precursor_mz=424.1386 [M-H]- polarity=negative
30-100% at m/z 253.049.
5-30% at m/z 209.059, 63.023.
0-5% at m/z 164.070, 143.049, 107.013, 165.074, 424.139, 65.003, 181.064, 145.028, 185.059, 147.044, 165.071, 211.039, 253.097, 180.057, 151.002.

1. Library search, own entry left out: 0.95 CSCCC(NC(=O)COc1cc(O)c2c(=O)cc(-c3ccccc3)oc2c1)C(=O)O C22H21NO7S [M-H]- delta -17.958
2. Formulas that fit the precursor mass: C13H25Cl2N9O3 (+0.3 ppm), C13H24ClF4N5O4 (+1.4 ppm), C23H23NO7 (-3.7 ppm); 85 CHNOPSFCl formulas within 5 ppm
3. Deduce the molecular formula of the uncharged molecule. C23H23NO7
4. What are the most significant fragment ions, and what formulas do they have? 253.049 C15H9O4-, 209.059 C14H9O2-, 63.023 C5H3-
5. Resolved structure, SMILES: c1(-c2cc(=O)c3c(O)cc(OCC(=O)NC(CC(C)C)C(=O)O)cc3o2)ccccc1
6. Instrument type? Orbitrap ID-X
7. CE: stepped or merged NCE 20/30/60
